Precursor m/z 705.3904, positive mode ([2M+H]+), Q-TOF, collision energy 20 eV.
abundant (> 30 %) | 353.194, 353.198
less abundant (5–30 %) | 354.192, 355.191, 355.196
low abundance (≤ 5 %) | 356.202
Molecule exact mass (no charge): 352.1899
Chemical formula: C20H24N4O2
